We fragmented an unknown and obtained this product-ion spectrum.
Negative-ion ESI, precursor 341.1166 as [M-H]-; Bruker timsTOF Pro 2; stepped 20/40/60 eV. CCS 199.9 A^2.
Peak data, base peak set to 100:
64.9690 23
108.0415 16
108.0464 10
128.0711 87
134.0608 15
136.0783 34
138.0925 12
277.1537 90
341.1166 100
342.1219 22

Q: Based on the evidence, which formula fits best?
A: C15H22N2O5S
Q: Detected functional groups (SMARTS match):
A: amide; sulfonamide; furan
Q: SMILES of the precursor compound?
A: O=C(C1CCOCC1)N1CC(CS(=O)(=O)NCc2ccco2)C1
